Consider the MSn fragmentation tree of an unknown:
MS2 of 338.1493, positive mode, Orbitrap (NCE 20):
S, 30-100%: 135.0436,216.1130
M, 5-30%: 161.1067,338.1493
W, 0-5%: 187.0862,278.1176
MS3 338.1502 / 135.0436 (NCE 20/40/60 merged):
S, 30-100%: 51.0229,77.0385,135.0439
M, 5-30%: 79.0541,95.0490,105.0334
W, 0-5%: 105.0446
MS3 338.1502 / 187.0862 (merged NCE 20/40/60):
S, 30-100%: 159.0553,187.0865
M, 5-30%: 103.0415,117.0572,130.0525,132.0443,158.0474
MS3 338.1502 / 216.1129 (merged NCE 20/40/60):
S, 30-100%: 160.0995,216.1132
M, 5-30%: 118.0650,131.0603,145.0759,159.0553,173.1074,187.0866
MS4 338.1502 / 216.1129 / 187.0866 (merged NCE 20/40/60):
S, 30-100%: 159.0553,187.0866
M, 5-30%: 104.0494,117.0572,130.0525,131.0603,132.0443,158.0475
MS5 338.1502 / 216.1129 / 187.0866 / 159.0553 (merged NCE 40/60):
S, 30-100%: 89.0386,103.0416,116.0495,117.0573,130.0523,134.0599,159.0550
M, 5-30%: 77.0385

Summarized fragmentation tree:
C19H20N3O3+, minus C11H13N3O gives C8H7O2+
C19H20N3O3+, minus C8H9NO2 gives C11H11N2O+
C19H20N3O3+, minus C7H6O2 gives C12H14N3O+, minus CH3N gives C11H11N2O+, minus C2H4 gives C9H7N2O+
{"adduct": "[M+H]+", "formula": "C19H19N3O3", "smiles": "CCn1cc(NC(=O)NCc2ccc3c(c2)OCO3)c2ccccc21"}
